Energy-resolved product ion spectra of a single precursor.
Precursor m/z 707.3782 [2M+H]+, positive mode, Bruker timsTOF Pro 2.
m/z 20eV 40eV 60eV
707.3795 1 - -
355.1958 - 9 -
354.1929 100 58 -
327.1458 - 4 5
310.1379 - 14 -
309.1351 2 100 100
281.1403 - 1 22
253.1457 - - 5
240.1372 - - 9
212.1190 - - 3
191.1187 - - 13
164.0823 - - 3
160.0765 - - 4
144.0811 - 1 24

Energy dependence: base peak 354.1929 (C19H24N5O2+) at low CE -> 309.1351 (C17H17N4O2+) at high CE.
Major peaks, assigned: 354.1929 C19H24N5O2+; 309.1351 C17H17N4O2+; 281.1403 C16H17N4O+; 191.1187 C11H15N2O+; 144.0811 C10H10N+. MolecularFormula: C19H23N5O2. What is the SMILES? Cc1ccc(C(=O)N(C)C)cc1NCc1cc(-c2cnn(C)c2C)no1.
